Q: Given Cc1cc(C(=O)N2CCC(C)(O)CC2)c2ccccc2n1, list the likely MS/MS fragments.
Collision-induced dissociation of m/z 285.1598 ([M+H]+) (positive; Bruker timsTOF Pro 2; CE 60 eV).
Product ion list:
dominant (> 30 %): 143.0737, 144.0812 | intermediate (5–30 %): 77.0392, 103.0550, 115.0546, 128.0509, 129.0575, 142.0656 | minor (≤ 5 %): 117.0575, 127.0546, 130.0651, 158.0969, 160.0764, 169.0770, 171.0923
CCS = 171.4
